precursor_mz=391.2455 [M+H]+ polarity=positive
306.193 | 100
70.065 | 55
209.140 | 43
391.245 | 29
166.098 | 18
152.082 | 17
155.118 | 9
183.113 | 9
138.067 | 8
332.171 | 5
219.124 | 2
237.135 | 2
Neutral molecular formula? C19H30N6O3
Fragment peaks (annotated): 306.193 C15H24N5O2+; 209.140 C10H17N4O+; 183.113 C9H15N2O2+; 166.098 C8H12N3O+; 155.118 C8H15N2O+; 152.082 C7H10N3O+; 138.067 C6H8N3O+; 70.065 C4H8N+
What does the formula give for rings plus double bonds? 8
What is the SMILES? COc1ccnc(N2CCCN(C(=O)C3CCCN3C(=O)NC(C)C)CC2)n1
Assigned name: (2S)-2-[4-(4-methoxypyrimidin-2-yl)-1,4-diazepane-1-carbonyl]-N-(propan-2-yl)pyrrolidine-1-carboxamide
Instrument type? Bruker timsTOF Pro 2
Energy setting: stepped 20/40/60 eV
CCS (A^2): 190.2
